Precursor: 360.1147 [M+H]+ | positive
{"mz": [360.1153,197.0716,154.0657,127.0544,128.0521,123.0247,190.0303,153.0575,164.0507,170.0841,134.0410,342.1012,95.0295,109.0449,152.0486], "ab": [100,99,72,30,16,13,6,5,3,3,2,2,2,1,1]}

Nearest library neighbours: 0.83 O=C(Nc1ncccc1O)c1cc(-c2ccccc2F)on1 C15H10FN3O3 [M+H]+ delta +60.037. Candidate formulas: C15H19ClF5NO (-0.3 ppm), C12H17N5O8 (-0.8 ppm), C21H14FN3O2 (+1.2 ppm), C12H17F4N3O5 (-8.4 ppm); 95 CHNOPSFCl formulas within 10 ppm. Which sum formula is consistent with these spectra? C21H14FN3O2. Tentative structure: O=C(Nc1ccc(-c2ccccc2)cn1)c1cc(-c2ccccc2F)on1. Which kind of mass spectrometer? Bruker timsTOF Pro 2. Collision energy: stepped 20/40/60 eV. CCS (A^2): 189.1.
